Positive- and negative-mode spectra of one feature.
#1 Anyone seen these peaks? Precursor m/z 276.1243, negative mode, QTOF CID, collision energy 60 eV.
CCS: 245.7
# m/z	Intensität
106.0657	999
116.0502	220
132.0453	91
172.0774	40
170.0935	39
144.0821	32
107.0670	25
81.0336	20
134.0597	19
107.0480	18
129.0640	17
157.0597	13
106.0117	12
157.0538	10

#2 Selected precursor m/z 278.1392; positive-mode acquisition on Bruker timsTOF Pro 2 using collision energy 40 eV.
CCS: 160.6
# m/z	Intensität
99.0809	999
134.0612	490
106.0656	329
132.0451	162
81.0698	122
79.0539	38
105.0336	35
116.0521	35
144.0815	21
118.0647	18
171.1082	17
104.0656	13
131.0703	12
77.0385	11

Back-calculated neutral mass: 277.1316 from 276.1243 as [M-H]-, 277.1319 from 278.1392 as [M+H]+.
Q: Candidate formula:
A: C15H19NO4
Q: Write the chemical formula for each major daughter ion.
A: from the [M+H]+ precursor, 134.0612 C8H8NO+, 132.0451 C8H6NO+, 106.0656 C7H8N+, 99.0809 C6H11O+, 81.0698 C6H9+
Q: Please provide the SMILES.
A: c1(CC(=O)O)ccccc1NC(=O)C1OC(C)CC1C
Q: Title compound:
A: 2-[2-(3,5-dimethyloxolane-2-amido)phenyl]acetic acid
